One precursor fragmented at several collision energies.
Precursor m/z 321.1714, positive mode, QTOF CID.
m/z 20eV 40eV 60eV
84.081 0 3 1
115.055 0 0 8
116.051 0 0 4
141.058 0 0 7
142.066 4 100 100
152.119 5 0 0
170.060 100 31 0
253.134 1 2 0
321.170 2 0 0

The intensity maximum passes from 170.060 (C11H8NO+) at low energy to 142.066 (C10H8N+) at high energy.
1. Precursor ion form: [M+H]+
2. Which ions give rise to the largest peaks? 170.060 C11H8NO+, 142.066 C10H8N+
3. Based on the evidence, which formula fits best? C19H20N4O
4. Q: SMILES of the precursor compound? O=C(Cc1cccc2cccnc12)N1CCCC1Cn1cccn1
